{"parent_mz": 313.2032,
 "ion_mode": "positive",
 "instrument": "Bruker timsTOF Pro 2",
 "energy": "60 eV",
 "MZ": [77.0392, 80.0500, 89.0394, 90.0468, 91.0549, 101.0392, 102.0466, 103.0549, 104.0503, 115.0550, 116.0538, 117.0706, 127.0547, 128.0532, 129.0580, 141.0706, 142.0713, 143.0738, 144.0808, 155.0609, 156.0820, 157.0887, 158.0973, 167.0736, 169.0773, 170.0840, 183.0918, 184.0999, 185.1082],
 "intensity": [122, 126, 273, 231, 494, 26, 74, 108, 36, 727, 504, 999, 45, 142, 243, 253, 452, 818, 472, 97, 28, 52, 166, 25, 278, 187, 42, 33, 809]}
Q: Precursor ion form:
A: [M+H]+
Q: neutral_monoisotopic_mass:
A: 312.1950
Q: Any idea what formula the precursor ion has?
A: C18H25N4O+
Q: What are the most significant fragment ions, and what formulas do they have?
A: 185.1082 C12H13N2+, 143.0738 C10H9N+, 117.0706 C9H9+, 115.0550 C9H7+, 91.0549 C7H7+
Q: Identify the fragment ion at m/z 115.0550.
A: C9H7+
Q: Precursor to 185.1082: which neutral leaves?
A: C6H12N2O
Q: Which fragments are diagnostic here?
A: 91.0549 = benzyl/tropylium
Q: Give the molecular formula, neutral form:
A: C18H24N4O
Q: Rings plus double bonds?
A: 9
Q: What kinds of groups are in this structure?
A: amide, tertiary amine, benzene ring, pyrrolidine, pyrazole
Q: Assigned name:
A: 2-(1-{[4-(3,5-dimethyl-1H-pyrazol-1-yl)phenyl]methyl}pyrrolidin-3-yl)acetamide
Q: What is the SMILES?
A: Cc1cc(C)n(-c2ccc(CN3CCC(CC(N)=O)C3)cc2)n1
